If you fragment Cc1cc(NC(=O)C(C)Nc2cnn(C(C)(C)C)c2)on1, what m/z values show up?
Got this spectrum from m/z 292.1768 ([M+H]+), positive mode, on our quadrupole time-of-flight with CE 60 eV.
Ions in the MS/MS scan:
69.0447 98 C3H5N2+
81.0450 180 C4H5N2+
82.0287 293 C4H4NO+
82.0522 94 C4H6N2+
83.0603 459 C4H7N2+
93.0456 95 C5H5N2+
99.0558 409 C4H7N2O+
110.0716 999 C5H8N3+
CCS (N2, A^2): 171.1
